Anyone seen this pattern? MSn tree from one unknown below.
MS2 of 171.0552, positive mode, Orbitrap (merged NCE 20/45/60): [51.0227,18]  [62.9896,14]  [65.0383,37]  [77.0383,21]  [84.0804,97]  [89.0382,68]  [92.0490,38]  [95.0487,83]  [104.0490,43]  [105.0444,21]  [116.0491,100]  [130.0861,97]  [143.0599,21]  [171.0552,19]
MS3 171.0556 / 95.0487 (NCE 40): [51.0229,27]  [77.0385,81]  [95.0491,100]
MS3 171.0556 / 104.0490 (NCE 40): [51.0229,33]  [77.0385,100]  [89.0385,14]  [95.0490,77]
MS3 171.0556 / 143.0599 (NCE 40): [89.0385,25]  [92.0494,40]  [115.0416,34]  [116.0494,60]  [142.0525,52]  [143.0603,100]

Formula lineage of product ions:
C10H7N2O+, minus CO gives C9H7N2+
adduct	[M+H-H2O]+
formula	C10H8N2O2
smiles	O=C(O)c1cn(-c2ccccc2)cn1
name	1-Phenyl-1H-imidazole-4-carboxylic acid
